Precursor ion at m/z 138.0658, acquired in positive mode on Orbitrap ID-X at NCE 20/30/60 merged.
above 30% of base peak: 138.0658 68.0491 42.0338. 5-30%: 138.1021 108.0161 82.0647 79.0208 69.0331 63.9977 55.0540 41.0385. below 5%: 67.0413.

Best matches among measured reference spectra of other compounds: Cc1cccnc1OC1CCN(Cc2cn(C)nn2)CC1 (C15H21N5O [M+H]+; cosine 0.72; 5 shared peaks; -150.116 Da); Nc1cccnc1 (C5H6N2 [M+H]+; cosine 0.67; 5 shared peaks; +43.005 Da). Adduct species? [M+H-H2O]+. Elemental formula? C6H9N3O2. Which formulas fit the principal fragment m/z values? 41.0385 C3H5+. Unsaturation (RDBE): 4. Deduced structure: Cn1cc(CCC(=O)O)nn1.
